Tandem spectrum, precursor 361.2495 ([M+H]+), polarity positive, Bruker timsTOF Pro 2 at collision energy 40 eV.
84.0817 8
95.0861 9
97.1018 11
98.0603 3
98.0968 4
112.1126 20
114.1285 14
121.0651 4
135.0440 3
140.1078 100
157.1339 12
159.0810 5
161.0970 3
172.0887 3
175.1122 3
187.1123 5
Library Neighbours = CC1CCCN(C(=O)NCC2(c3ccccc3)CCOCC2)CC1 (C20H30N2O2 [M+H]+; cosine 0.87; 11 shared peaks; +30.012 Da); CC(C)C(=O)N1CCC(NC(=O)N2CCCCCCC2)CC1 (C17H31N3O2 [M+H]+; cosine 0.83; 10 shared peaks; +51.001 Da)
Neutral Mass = 360.2413
Formula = C21H32N2O3
Smiles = COc1ccccc1C1(CNC(=O)N2CCCCCCC2)CCOCC1
Name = N-{[4-(2-methoxyphenyl)oxan-4-yl]methyl}azocane-1-carboxamide
